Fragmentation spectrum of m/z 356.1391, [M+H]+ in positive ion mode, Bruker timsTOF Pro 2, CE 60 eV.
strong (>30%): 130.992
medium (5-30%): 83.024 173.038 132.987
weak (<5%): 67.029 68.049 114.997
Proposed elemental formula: C14H21N5O4S. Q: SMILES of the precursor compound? CCc1noc(C2CC(O)CN2S(=O)(=O)c2cnn(C(C)C)c2)n1.
